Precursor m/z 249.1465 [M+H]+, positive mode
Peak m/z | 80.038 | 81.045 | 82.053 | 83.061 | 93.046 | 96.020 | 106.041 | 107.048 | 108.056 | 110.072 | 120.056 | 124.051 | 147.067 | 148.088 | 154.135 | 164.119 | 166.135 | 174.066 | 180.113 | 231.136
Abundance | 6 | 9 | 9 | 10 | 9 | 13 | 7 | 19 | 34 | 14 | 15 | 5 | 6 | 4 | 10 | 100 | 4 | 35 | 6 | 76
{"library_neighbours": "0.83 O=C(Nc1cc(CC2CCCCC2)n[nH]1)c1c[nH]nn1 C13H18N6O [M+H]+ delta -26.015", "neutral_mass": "248.1386", "candidate_formulas": "C11H16N6O (+2.7 ppm), C9H21N4O2P (-4.0 ppm), C13H22F2S (-7.3 ppm); 11 CHNOPSFCl formulas within 10 ppm", "formula": "C11H16N6O", "fragments": "231.136 C11H15N6+, 164.119 C9H14N3+, 108.056 C5H6N3+", "neutral_losses": "H2O (water) to 231.136", "smiles": "CC(C)(C)Cc1cc(NC(=O)c2c[nH]nn2)[nH]n1", "instrument": "Bruker timsTOF Pro 2", "collision_energy": "40 eV", "ccs": "163.9"}
